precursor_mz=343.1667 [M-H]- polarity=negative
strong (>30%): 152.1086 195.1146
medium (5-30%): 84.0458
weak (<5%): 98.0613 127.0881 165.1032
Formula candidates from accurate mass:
C19H24N2O4 (+1.1 ppm), C12H21F5N6 (-2.4 ppm), C16H28ClF3O2 (+2.9 ppm), C13H29ClN2O6 (+7.4 ppm), C15H30ClFO5 (-7.6 ppm); 51 CHNOPSFCl formulas within 10 ppm
Which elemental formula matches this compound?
C19H24N2O4
Compound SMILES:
O=C(NCC(C(=O)O)c1ccccc1)C1CCCN(C(=O)C2CC2)C1
What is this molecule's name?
3-[(1-cyclopropanecarbonylpiperidin-3-yl)formamido]-2-phenylpropanoic acid
MS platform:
Bruker timsTOF Pro 2
CE:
40 eV
CCS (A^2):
184.8
